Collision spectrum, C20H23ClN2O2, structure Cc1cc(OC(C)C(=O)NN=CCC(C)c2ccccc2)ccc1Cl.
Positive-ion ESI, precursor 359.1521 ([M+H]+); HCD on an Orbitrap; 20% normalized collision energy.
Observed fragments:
105.0697 100
131.0855 80
255.0894 31
169.0415 16
217.1336 15
113.0708 15
59.0602 11
237.0790 10
189.1386 8
359.1517 8
146.0963 7
163.1229 7
85.0759 7
87.0551 5
229.0739 3
341.1415 3
